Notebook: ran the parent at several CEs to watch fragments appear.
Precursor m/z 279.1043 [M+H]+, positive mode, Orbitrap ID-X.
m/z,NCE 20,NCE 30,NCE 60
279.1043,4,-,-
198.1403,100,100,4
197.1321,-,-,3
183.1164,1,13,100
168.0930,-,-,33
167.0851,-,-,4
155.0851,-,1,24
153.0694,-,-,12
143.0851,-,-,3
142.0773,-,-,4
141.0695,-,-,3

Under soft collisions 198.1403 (C15H18+) leads; under hard collisions 183.1164 (C14H15+) leads.
Fragments: 198.1403 C15H18+, 183.1164 C14H15+, 155.0851 C12H11+, 153.0694 C12H9+
Formula: C15H18O3S
Class: Prenol lipids / Sesquiterpenoids
Name: Gualenic acid
Smiles: Cc1cc(S(=O)(=O)O)c2c(C)ccc(C(C)C)cc1-2
